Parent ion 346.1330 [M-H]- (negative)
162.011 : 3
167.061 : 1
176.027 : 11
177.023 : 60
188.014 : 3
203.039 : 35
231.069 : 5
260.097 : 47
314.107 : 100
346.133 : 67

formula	C18H22ClN3O2
rdbe	9
groups	amide; methoxy; benzene ring; pyridine; piperidine; aryl chloride
smiles	COCCC(=O)N1CCC(Nc2ccnc3cc(Cl)ccc23)CC1
instrument	Bruker timsTOF Pro 2
collision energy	stepped 20/40/60 eV
ccs	188.9
